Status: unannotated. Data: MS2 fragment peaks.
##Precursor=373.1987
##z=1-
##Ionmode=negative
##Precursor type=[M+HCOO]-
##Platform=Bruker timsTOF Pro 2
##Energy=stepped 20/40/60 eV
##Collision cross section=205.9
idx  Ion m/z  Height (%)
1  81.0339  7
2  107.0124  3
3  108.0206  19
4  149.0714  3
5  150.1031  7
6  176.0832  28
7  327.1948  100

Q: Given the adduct [M+HCOO]-, what is the neutral mass? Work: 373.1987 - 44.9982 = 328.2005 Da.
formula_candidates=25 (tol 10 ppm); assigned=C17H24N6O; error=-2.0 ppm; rdbe=9
Taking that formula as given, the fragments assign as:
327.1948 C17H23N6O-, loss of formic acid from the adduct (CH2O2)
176.0832 C9H10N3O-, loss of C9H15N3O2
150.1031 C8H12N3-, loss of C10H13N3O3
108.0206 C4H2N3O-, loss of C14H23N3O2
The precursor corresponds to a C17H24N6O species with structure CC(C1CC1)n1cc(NC(=O)Nc2cnn(C3CCCC3)c2)cn1.
Stereochemistry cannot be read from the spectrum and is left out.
